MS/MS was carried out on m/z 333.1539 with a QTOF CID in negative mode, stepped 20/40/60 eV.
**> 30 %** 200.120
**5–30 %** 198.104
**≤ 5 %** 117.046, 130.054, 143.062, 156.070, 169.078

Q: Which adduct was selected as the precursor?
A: [M-H]-
Q: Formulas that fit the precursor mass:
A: C17H20F2N4O (+2.0 ppm), C13H27N4O2PS (+5.8 ppm), C8H24ClFN8O3 (-9.6 ppm); 38 CHNOPSFCl formulas within 10 ppm
Q: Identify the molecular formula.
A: C17H20F2N4O
Q: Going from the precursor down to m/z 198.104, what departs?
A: C5H7F2NO
Q: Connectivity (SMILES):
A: O=C(NC1CC(F)(F)C1)N1CCC(c2nc3ccccc3[nH]2)CC1
